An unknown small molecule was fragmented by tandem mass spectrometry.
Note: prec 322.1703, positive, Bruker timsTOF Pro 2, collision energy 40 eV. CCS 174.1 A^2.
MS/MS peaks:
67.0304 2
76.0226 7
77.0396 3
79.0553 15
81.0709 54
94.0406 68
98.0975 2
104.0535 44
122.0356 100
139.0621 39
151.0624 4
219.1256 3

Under [M+H]+, neutral M equals 322.1703 - 1.0073 = 321.1630 Da.
Note: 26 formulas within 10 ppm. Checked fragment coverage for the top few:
C12H24FN5O2S -1.4 ppm, 100%
C15H23N5OS +2.2 ppm, 100%
C12H21F2N5O3 +5.5 ppm, 85%
C12H19N9O2 -9.8 ppm, 85%
Fragment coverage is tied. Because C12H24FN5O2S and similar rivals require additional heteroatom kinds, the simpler C15H23N5OS is chosen (+2.2 ppm; RDBE 7).
Given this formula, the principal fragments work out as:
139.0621 C5H7N4O+, loss of C10H17NS
122.0356 C5H4N3O+, loss of C10H20N2S
104.0535 C4H10NS+, loss of C11H14N4O
94.0406 C4H4N3+, loss of C11H20N2OS
81.0709 C6H9+, loss of C9H15N5OS
79.0553 C6H7+, loss of C9H17N5OS
76.0226 C2H6NS+, loss of C13H18N4O
These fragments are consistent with 3-amino-N-{[1-(thiomorpholin-4-yl)cyclopentyl]methyl}pyrazine-2-carboxamide, C15H23N5OS (Nc1nccnc1C(=O)NCC1(N2CCSCC2)CCCC1).
